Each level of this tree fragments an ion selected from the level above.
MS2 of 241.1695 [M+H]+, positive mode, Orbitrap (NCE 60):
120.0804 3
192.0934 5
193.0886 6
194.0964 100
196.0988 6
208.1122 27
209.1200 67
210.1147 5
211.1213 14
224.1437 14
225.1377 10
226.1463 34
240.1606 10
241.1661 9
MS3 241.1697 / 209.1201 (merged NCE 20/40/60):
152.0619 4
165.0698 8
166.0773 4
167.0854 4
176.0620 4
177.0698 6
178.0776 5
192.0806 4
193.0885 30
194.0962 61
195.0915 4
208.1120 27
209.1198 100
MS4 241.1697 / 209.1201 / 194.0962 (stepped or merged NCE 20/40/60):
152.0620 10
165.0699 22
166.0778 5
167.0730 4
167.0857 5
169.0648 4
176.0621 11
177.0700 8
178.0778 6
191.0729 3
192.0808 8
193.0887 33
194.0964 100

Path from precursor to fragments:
C16H21N2+, minus CH6N gives C15H15N+, minus CH3 gives C14H12N+
Neutral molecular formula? C16H20N2
Q: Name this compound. 3,3',5,5'-Tetramethylbenzidine
SMILES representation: Cc1cc(-c2cc(C)c(N)c(C)c2)cc(C)c1N
